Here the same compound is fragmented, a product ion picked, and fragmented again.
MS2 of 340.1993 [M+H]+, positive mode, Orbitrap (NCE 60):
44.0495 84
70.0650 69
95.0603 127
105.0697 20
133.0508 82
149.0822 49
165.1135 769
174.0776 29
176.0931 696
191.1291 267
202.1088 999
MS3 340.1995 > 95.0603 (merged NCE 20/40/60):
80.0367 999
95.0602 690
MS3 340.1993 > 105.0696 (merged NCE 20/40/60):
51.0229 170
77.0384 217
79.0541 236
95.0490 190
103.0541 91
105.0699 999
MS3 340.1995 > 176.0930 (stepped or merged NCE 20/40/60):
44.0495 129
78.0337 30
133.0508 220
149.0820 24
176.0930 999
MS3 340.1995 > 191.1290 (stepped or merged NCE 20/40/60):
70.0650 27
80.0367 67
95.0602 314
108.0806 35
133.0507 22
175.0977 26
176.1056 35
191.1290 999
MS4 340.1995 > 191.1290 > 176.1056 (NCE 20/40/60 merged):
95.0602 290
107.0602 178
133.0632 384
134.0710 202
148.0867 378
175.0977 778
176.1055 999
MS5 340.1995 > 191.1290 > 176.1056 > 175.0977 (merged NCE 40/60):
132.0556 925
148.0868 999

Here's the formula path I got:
C16H22N9+ -(C8H12N4)-> C8H10N5+
C16H22N9+ -(C6H7N5)-> C10H15N4+ -(CH3)-> C9H12N4+ -(H)-> C9H11N4+
Formula: C16H21N9
Smiles: CN(C)c1cc(N2CCN(c3ncnc4c3cnn4C)CC2)ncn1
